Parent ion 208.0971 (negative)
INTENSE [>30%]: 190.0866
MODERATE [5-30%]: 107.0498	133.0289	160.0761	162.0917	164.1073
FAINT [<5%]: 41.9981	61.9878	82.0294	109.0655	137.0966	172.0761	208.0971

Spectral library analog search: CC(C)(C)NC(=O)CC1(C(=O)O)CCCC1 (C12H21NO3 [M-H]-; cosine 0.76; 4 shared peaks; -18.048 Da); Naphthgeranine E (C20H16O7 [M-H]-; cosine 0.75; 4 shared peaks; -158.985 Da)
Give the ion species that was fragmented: [M-H]-
Neutral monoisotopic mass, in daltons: 209.1052
So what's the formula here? C11H15NO3
Precursor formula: C11H14NO3-
Peak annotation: 190.0866 C11H12NO2-, 164.1073 C10H14NO-, 162.0917 C10H12NO-, 160.0761 C10H10NO-, 107.0498 C7H7O-
Signature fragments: 41.9981 = cyanate
Anyone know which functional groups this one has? carboxylic acid; amide
Structure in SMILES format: O=C(O)C1CC=CCC1C(=O)NC1CC1
Which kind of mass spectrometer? Orbitrap ID-X
CE: NCE 30%
